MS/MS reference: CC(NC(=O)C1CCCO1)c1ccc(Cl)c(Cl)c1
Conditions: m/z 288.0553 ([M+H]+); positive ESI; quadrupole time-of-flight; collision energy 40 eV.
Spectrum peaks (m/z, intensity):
mz,intensity
172.9930,100
137.0161,90
102.0472,39
101.0394,19
71.0498,7
75.0235,3
